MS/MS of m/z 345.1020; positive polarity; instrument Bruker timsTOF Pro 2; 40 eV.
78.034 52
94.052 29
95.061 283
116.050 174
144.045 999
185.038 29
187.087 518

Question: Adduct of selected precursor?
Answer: [M+H]+
Question: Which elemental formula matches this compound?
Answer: C16H16N4O3S
Question: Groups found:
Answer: amide, nitrile, sulfonamide, benzene ring, pyridine
Question: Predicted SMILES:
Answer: N#CCc1cccc(C(=O)NCCS(=O)(=O)Nc2ccccn2)c1
